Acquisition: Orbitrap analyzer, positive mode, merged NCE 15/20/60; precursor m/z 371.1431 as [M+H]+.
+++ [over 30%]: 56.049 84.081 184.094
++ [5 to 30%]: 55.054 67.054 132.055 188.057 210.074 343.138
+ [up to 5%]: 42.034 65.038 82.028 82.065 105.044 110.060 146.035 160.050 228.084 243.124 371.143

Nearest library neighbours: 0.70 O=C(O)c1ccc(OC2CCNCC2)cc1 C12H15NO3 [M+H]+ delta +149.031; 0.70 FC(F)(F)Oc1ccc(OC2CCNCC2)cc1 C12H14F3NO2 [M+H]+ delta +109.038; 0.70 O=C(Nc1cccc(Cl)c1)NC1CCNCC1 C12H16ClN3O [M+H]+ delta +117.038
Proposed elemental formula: C15H17F3N6O2
Assign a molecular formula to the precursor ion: C15H18F3N6O2+
Which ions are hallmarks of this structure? 84.081 = tetrahydropyridinium (piperidine type)
Can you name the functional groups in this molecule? urea, benzene ring, piperidine, trifluoromethyl
Proposed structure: O=C(Nc1ccc(-n2cnnn2)cc1)N1CCCC(OCC(F)(F)F)C1
